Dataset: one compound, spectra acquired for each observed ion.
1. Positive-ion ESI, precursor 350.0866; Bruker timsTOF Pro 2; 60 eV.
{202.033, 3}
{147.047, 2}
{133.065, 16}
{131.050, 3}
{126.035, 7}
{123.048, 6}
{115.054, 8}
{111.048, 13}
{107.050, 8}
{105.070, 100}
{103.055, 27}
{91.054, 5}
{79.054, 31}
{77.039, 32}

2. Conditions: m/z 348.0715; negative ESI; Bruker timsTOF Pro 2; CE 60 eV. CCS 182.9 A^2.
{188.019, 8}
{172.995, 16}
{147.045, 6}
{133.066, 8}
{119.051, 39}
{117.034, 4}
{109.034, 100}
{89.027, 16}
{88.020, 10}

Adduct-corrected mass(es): 349.0793 from 350.0866 as [M+H]+; 349.0788 from 348.0715 as [M-H]-.
Q: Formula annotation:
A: C17H16FNO4S
Q: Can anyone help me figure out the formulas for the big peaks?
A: from the [M+H]+ precursor, 133.065 C9H9O+; 105.070 C8H9+; 103.055 C8H7+; 79.054 C6H7+; 77.039 C6H5+
Q: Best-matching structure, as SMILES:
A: CS(=O)(=O)c1ccc(NC(=O)C2COc3ccccc3C2)cc1F
